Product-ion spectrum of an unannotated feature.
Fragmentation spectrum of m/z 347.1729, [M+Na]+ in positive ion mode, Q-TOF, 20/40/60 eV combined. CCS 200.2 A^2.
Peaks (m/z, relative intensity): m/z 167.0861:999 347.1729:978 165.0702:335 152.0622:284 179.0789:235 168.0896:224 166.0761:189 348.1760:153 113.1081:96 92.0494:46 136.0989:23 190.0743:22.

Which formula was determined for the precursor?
C20H24N2NaO2+
Assign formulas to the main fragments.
179.0789 C7H12N2NaO2+; 167.0861 C13H11+; 165.0702 C13H9+; 113.1081 C6H13N2+; 92.0494 C6H6N+
Neutral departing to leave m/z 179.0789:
C13H12
Which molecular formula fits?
C20H24N2O2
Ring/double-bond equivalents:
10
Predicted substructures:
carboxylic acid; tertiary amine; benzene ring; piperazine
Identify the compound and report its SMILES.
CC(C(=O)O)N1CCN(C(c2ccccc2)c2ccccc2)CC1
